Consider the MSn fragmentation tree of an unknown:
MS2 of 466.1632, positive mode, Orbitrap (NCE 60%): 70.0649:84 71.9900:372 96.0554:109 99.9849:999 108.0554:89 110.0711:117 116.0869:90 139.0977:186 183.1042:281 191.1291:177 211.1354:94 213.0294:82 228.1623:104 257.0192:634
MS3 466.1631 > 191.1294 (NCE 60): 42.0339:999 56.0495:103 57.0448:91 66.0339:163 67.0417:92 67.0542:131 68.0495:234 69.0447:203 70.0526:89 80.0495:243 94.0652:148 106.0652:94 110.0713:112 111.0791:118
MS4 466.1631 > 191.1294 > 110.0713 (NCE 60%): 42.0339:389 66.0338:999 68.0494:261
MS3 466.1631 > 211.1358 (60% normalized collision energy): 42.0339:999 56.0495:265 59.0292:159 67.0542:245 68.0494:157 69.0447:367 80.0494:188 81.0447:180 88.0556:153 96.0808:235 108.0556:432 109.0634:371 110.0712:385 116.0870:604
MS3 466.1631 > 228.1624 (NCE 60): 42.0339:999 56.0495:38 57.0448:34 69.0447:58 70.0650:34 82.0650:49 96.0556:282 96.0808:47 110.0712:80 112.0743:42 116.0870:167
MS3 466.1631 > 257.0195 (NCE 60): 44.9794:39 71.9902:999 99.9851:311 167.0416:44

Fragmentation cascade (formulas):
C20H23F3N7OS+ -(C10H8F3N3OS)-> C10H15N4+ -(C5H7N)-> C5H8N3+
C20H23F3N7OS+ -(C10H7F2N3OS)-> C10H16FN4+
C20H23F3N7OS+ -(C10H4F2N2OS)-> C10H19FN5+
adduct	[M+H]+
formula	C20H22F3N7OS
smiles	Cn1ncc(NC(=O)c2nc(-c3c(F)cccc3F)sc2N)c1N1CCC(N)C(F)CC1
